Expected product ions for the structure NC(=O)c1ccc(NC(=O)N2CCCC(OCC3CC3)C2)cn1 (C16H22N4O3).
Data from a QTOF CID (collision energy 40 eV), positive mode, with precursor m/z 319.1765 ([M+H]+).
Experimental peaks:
84.0812	647 "C5H10N+"
110.0969	163 "C7H12N+"
119.0244	1000 "C6H3N2O+"
128.0709	95 "C6H10NO2+"
138.1280	269 "C9H16N+"
147.0192	727 "C7H3N2O2+"
164.0460	89 "C7H6N3O2+"
202.0981	92 "C11H12N3O+"
